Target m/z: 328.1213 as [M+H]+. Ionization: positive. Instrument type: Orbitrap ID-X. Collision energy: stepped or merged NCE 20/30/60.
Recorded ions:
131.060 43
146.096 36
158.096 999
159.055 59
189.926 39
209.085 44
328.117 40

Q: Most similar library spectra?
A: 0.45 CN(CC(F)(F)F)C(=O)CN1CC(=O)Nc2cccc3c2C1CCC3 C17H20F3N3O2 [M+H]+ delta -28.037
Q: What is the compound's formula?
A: C18H18ClN3O
Q: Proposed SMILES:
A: Cc1cc2cc(CNC(=O)Nc3ccc(Cl)cc3)ccc2n1C
